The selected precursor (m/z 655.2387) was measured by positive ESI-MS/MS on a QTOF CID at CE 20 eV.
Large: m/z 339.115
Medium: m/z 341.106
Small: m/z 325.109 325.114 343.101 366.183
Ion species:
[2M+Na]+
Q: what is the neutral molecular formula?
C17H20N2O2S
